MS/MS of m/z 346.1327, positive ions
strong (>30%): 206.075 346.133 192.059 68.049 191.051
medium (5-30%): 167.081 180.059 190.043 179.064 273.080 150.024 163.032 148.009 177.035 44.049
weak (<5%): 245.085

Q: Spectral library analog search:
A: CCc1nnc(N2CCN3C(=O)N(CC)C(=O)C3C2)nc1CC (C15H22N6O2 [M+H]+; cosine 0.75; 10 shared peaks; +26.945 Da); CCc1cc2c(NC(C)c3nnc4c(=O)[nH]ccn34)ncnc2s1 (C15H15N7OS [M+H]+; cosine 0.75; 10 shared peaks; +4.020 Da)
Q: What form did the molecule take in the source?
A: [M+H]+
Q: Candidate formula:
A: C16H19N5O2S
Q: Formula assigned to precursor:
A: C16H20N5O2S+
Q: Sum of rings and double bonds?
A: 10
Q: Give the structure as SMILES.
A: C12CN(c3ncnc4sc(CC)cc34)CCN1C(=O)N(CC)C2=O
Q: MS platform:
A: Orbitrap ID-X, MSn scans merged into one pseudo-MS2
Q: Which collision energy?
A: merged NCE 20/40/45/60
